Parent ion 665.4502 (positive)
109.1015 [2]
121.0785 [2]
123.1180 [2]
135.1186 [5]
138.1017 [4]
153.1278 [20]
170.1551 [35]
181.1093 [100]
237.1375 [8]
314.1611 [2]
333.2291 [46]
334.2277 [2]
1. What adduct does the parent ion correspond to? [2M+H]+
2. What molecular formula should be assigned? C18H28N4O2
3. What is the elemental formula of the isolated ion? C36H57N8O4+
4. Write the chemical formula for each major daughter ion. 181.1093 C8H13N4O+, 170.1551 C10H20NO+, 153.1278 C10H17O+, 135.1186 C10H15+
5. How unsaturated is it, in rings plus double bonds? 7
6. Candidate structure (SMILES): O=C(NC1CCc2[nH]ncc2C1)NC1CCOC2(CCCCC2)C1
7. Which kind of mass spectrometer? Bruker timsTOF Pro 2
8. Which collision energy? 40 eV
9. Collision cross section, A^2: 270.1
